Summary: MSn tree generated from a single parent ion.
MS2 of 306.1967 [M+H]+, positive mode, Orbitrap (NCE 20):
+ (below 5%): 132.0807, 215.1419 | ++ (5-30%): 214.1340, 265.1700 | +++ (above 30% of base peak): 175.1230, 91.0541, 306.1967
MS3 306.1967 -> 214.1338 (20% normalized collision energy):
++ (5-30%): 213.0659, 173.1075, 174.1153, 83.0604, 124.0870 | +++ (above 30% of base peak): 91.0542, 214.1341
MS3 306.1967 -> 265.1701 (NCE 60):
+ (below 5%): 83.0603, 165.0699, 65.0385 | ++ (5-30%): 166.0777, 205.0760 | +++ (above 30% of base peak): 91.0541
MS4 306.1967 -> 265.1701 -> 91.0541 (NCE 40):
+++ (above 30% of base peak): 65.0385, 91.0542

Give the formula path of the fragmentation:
C20H24N3+ -(C7H8)-> C13H16N3+
C20H24N3+ -(C2H3N)-> C18H21N2+ -(C11H14N2)-> C7H7+
Which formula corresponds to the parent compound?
C20H23N3
Output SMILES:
N#CCC1CN(Cc2ccccc2)CCN1Cc1ccccc1
